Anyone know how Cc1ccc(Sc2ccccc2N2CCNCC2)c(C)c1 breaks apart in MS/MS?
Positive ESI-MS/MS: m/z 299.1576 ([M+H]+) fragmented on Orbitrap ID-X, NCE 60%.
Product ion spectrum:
Abundant: 109.011,150.037 | Less abundant: 44.050,106.065,117.057,118.065,120.081,136.022
